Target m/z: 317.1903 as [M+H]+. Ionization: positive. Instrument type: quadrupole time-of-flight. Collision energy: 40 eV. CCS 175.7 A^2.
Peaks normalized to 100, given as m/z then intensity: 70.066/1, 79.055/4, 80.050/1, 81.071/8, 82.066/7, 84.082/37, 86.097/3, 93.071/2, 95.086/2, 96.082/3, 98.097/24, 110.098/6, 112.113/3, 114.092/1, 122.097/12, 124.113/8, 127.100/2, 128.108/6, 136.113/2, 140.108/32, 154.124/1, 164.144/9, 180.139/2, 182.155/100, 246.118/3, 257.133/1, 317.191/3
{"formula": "C15H28N2O3S", "smiles": "C=CCCC(O)CN1CCC(S(=O)(=O)N2CCCC2)CC1"}
